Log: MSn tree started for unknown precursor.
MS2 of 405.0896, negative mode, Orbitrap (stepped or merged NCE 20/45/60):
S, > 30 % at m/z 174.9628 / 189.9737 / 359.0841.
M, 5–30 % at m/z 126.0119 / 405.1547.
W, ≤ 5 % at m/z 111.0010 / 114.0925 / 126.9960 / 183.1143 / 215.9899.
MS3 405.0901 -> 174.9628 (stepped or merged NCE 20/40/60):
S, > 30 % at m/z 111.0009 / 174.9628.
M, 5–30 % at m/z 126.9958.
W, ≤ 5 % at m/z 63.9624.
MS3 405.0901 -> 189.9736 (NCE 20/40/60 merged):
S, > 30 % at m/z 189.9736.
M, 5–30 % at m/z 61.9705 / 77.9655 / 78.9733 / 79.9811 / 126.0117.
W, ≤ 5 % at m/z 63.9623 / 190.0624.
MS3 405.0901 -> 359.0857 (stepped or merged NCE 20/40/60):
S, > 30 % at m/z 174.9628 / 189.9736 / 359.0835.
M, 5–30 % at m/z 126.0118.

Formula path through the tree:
C16H22ClN2O6S- -(C10H18N2O4)-> C6H4ClO2S-
C16H22ClN2O6S- -(C10H17NO4)-> C6H5ClNO2S-
C16H22ClN2O6S- -(CH2O2)-> C15H20ClN2O4S-
1. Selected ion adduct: [M+HCOO]-
2. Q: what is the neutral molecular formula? C15H21ClN2O4S
3. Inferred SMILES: CC(NS(=O)(=O)c1ccc(Cl)cc1)C(=O)NCC1(O)CCCC1
